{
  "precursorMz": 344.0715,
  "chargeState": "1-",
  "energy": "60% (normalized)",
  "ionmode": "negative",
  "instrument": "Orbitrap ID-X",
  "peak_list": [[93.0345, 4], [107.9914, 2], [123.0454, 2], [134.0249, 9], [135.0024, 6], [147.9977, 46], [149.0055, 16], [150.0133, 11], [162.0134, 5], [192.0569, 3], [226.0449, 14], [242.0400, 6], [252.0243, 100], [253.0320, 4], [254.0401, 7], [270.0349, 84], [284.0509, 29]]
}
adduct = [M-H]-
neutral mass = 345.0783
formula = C16H15N3O4S
precursor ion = C16H14N3O4S-
fragments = 270.0349 C13H8N3O2S-, 252.0243 C13H6N3OS-, 147.9977 C6H2N3S-
groups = carboxylic acid, methoxy, benzene ring, thiophene, pyrimidine
smiles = COc1ccc(CNc2ncnc3c(C(=O)O)csc23)c(OC)c1
